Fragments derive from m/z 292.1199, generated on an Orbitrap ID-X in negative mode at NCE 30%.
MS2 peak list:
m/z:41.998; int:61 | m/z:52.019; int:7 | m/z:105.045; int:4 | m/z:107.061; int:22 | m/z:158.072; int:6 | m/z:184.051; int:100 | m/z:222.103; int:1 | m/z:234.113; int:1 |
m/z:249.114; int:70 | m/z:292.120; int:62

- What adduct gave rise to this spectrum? [M-H]-
- Elemental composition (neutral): C16H15N5O
- Any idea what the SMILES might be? O=C(Nc1cccc(-c2ccn[nH]2)c1)c1n[nH]c2c1CCC2
